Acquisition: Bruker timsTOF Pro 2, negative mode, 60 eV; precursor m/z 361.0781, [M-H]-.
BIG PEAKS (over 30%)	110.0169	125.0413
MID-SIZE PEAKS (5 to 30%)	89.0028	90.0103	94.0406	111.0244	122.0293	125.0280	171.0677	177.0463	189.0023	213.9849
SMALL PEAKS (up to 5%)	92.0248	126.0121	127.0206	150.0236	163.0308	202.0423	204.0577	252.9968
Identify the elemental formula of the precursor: C16H14FN4O3S-. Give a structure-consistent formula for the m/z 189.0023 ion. C7H6FO3S-. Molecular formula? C16H15FN4O3S. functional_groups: methoxy; sulfonamide; benzene ring; pyridine; pyrazole; aryl fluoride. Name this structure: 4-fluoro-3-methoxy-N-{1-[(pyridin-2-yl)methyl]-1H-pyrazol-5-yl}benzene-1-sulfonamide. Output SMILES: COc1cc(S(=O)(=O)Nc2ccnn2Cc2ccccn2)ccc1F.
